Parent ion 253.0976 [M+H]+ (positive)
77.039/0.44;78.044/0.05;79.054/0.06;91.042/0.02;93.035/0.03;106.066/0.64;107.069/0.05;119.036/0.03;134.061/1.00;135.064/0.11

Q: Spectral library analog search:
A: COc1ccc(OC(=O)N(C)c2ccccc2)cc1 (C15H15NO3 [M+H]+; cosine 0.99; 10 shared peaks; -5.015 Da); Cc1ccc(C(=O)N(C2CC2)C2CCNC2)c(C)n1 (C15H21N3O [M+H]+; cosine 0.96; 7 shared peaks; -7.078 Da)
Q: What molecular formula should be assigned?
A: C15H12N2O2
Q: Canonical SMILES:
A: N#Cc1ccc(OC(=O)N(C)c2ccccc2)cc1
Q: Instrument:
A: Bruker timsTOF Pro 2
Q: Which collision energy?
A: stepped 20/40/60 eV
Q: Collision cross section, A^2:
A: 160.8
